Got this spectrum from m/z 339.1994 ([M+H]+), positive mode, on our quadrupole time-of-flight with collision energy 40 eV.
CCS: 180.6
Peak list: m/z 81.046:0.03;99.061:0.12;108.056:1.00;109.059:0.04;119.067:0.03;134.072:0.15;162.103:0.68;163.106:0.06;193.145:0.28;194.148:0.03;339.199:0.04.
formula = C17H24F2N4O
groups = amide, piperidine
smiles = CN(C(=O)C1CCCC(F)(F)C1)C1CCN(c2cccnn2)CC1
